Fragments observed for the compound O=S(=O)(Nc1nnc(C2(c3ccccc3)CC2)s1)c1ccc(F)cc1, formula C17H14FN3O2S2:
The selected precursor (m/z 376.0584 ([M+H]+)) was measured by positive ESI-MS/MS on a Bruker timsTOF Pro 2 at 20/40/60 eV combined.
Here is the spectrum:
| m/z | rel. int. | ion |
|---|---|---|
| 376.0592 | 100 | C17H15FN3O2S2+ |
| 174.0378 | 25 |  |
| 217.0671 | 11 |  |
| 130.0659 | 10 |  |
| 95.0298 | 10 | C6H4F+ |
| 115.0548 | 7 |  |
| 143.0733 | 7 |  |
| 147.0271 | 7 |  |
| 176.0538 | 7 |  |
| 216.0595 | 7 | C11H10N3S+ |
| 148.0264 | 6 |  |
| 149.0427 | 5 |  |
| 202.0446 | 3 |  |
| 158.9912 | 3 | C6H4FO2S+ |
| 142.0655 | 3 |  |
| 128.0630 | 2 |  |
| 117.0702 | 2 | C9H9+ |
| 129.0700 | 2 |  |
| 103.0549 | 2 |  |
Collision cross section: 185.3
